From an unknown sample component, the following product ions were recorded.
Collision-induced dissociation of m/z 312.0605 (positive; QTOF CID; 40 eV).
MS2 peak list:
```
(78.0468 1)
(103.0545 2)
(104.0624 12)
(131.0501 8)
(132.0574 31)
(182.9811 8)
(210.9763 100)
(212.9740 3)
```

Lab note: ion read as [M+H]+, so M = 312.0605 - 1.0073 = 311.0532 Da.
The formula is C14H18BrNO2 (+3.6 ppm, RDBE 6).
Top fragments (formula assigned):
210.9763 C9H8BrO+, loss of C5H11NO
182.9811 C8H8Br+, loss of C6H11NO2
132.0574 C9H8O+, loss of C5H11BrNO
131.0501 C9H7O+, loss of C5H12BrNO
104.0624 C8H8+, loss of C6H11BrNO2
These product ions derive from OC1CCCC1NCc1cc(Br)cc2c1OCC2, molecular formula C14H18BrNO2.
Because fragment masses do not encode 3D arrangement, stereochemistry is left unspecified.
